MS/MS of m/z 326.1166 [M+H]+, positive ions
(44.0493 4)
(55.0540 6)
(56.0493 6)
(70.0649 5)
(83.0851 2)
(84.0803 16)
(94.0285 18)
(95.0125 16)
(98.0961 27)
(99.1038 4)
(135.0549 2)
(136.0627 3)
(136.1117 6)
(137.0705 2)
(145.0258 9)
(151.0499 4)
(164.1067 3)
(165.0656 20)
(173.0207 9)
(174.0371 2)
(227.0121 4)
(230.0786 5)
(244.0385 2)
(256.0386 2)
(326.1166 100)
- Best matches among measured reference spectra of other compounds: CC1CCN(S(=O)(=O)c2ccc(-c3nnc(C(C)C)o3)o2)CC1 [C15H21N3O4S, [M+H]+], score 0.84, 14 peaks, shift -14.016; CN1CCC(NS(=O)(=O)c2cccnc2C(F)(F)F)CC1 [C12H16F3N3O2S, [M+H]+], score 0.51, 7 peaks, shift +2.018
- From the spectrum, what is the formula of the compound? C14H19N3O4S
- Fragment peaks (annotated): 165.0656 C8H9N2O2+; 98.0961 C6H12N+; 84.0803 C5H10N+; 56.0493 C3H6N+; 55.0540 C4H7+
- Structure, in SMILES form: CCc1nnc(-c2ccc(S(=O)(=O)N3CCCC(C)C3)o2)o1
- Name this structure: 1-{[5-(5-ETHYL-1,3,4-OXADIAZOL-2-YL)FURAN-2-YL]SULFONYL}-3-METHYLPIPERIDINE
- MS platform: Orbitrap ID-X, MSn scans merged into one pseudo-MS2
- Energy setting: NCE 20/40/45/60 merged
